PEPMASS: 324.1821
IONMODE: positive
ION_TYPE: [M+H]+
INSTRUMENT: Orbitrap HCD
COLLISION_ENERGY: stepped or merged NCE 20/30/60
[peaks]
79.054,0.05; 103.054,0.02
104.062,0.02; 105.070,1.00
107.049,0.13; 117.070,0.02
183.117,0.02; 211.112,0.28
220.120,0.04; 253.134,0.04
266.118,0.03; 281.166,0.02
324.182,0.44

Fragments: 220.120 C10H14N5O+; 211.112 C15H15O+; 107.049 C7H7O+; 105.070 C8H9+; 79.054 C6H7+
Formula: C18H21N5O
Smiles: CCn1nnnc1NCc1cccc(OCc2ccc(C)cc2)c1
Name: N-(1-ethyl-1H-tetraazol-5-yl)-N-{3-[(4-methylbenzyl)oxy]benzyl}amine
